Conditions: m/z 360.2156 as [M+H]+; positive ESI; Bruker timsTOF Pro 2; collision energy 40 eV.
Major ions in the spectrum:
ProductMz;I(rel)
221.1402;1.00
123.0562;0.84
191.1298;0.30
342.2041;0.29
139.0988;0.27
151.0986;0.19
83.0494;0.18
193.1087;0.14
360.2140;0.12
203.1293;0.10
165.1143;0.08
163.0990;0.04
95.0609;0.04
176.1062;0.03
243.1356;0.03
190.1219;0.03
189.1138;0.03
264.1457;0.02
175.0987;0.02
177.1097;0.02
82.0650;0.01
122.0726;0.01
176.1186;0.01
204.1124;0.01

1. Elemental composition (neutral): C17H25N7O2
2. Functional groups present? amide, aniline nitrogen, pyrazole, pyrimidine
3. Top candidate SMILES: Cc1cn(C)nc1C(=O)NC1CCOCC1Nc1cc(N(C)C)ncn1
